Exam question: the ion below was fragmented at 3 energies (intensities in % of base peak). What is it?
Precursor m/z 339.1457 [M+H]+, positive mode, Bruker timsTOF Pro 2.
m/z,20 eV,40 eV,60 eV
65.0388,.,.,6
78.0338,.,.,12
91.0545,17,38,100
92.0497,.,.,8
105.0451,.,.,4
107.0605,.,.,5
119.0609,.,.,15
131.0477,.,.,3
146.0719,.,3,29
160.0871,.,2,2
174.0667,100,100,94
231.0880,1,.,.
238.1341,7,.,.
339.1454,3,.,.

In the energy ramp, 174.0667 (C9H8N3O+) starts as the base peak and 91.0545 (C7H7+) ends as it.
Which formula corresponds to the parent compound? C18H18N4O3. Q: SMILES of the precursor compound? Cc1cc(C)n2ncc(C(=O)NCC(=O)OCc3ccccc3)c2n1.
